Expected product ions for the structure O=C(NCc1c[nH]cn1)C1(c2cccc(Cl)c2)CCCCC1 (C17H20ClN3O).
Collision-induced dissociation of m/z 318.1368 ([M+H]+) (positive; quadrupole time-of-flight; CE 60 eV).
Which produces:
Ion m/z | Int. (%) | ion
79.0538 | 3 | C6H7+
81.0445 | 18 | C4H5N2+
81.0697 | 3 | C6H9+
89.0384 | 9 | C7H5+
98.9997 | 4 | 
115.0544 | 5 | C9H7+
116.0622 | 7 | C9H8+
125.0156 | 100 | C7H6Cl+
151.0314 | 4 | C9H8Cl+
Ion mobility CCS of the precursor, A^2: 178.9
